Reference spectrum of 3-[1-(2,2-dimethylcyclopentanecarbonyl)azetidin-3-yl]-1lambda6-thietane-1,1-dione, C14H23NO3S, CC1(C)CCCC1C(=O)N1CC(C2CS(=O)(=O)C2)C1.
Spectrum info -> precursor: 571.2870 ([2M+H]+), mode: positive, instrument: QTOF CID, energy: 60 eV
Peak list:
• pk 97.1025 13
• pk 125.0959 9
• pk 162.0595 25
• pk 222.1858 15
• pk 286.1483 100
Ion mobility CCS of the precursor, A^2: 231.8
